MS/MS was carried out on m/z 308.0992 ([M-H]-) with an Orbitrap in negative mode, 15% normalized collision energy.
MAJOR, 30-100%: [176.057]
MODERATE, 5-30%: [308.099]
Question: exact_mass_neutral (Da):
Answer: 309.1073
Question: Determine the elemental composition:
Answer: C12H15N5O5
Question: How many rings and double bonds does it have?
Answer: 8
Question: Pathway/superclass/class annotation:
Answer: Carbohydrates; Nucleosides
Question: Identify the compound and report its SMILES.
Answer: Nc1ncnc2c1c(C(N)=O)cn2C1OC(CO)C(O)C1O
Question: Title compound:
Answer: sangivamycin
Question: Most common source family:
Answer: Streptomycetaceae
